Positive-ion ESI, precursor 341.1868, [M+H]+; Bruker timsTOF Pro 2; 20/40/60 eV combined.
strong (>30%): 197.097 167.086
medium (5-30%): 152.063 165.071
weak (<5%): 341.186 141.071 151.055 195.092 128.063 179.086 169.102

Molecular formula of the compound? C20H24N2O3
Report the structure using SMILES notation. COc1cc(-c2ccccc2)ccc1CN1CC(OC)CC1C(N)=O
